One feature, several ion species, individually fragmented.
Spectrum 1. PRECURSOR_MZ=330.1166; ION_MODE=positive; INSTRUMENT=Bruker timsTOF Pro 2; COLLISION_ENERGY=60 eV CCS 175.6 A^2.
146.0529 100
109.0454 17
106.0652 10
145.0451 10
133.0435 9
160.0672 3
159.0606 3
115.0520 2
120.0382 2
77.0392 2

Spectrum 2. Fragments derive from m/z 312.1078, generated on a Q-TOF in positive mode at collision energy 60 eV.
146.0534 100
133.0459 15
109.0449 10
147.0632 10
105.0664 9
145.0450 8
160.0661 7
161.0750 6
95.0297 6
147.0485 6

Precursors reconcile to 329.1093 from 330.1166 as [M+H]+; 329.1111 from 312.1078 as [M+H-H2O]+.
Q: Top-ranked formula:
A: C15H20FNO4S
Q: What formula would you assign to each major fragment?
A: from the [M+H-H2O]+ precursor, 161.0750 C11H10F+; 146.0534 C10H7F+; 145.0450 C10H6F+; 133.0459 C9H6F+; 109.0449 C7H6F+
Q: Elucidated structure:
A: C1(CNC(=O)CS(=O)(=O)CC)CCOC1c1ccc(F)cc1
Q: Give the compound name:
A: 2-(ethanesulfonyl)-N-{[(2R,3S)-2-(4-fluorophenyl)oxolan-3-yl]methyl}acetamide
